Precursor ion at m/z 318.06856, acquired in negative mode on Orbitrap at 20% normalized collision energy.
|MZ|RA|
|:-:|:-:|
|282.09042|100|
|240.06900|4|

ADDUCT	[M+Cl]-
FORMULA	C12H17N3O3S
FRAGMENTS	282.09042 C12H16N3O3S-
RDBE	6
CLASS	Lipids and lipid-like molecules > Prenol lipids > Monoterpenoids
SMILES	C(N)(N)=NC(=O)c1ccc(C(C)C)c(S(C)(=O)=O)c1
NAME	N-carbamimidoyl-3-methylsulfonyl-4-propan-2-ylbenzamide
